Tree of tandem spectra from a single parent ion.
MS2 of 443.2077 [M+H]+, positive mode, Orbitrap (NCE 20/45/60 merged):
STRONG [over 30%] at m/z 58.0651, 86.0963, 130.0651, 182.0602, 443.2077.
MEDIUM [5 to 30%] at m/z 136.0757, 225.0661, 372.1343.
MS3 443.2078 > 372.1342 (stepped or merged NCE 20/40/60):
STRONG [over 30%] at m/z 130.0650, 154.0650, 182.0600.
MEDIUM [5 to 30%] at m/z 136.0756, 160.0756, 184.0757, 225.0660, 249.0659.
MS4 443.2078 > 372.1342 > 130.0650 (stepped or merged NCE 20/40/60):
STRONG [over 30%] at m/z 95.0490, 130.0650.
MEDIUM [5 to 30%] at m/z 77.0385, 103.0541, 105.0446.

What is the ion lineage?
C26H27N4O3+ -(C4H9N)-> C22H18N3O3+ -(C13H10N2O3)-> C9H8N+
- What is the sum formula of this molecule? C26H26N4O3
- How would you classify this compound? N-alkylindoles
- Enter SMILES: c1cccc2c(C3=C(c4cn(CCCN(C)C)c5ccc(OC)cc45)C(=O)NC3=O)c[nH]c12
